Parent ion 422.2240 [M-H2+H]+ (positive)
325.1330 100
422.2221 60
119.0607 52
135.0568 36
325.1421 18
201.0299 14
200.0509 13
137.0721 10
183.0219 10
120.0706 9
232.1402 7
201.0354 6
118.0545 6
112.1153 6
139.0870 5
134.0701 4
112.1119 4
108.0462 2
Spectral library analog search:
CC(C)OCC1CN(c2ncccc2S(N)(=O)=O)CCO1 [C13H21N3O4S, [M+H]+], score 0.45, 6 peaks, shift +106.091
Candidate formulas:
C26H34NO2P (-0.8 ppm), C12H29F4N9O3 (-1.4 ppm), C17H29N9O4 (-4.4 ppm), C20H33N5O3S (+4.6 ppm), C18H35FN3O5P (+6.0 ppm); 70 CHNOPSFCl formulas within 10 ppm
State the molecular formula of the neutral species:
C20H33N5O3S
Identify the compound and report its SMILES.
CC1CCN(CCNc2ccc(S(=O)(=O)NCCC3CC(=O)N(C)C3)cn2)CC1
Compound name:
N-[2-(1-methyl-5-oxopyrrolidin-3-yl)ethyl]-6-{[2-(4-methylpiperidin-1-yl)ethyl]amino}pyridine-3-sulfonamide
Instrument:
Bruker timsTOF Pro 2
Which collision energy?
20/40/60 eV combined
Collision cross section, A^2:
196.1
